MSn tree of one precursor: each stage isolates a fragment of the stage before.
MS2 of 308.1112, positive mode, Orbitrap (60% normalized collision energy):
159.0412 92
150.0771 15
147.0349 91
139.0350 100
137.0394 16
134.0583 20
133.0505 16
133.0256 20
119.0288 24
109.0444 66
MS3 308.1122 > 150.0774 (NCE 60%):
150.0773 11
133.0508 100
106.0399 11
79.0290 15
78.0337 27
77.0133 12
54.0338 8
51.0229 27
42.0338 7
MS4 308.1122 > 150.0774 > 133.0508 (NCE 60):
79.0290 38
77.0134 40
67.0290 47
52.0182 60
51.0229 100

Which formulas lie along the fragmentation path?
C14H13F3N5+ -(C8H5F3)-> C6H8N5+ -(H3N)-> C6H5N4+
- Precursor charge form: [M+H]+
- Chemical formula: C14H12F3N5
- Tentative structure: Cn1ncc2c(NCCc3ccc(F)c(F)c3F)ncnc21
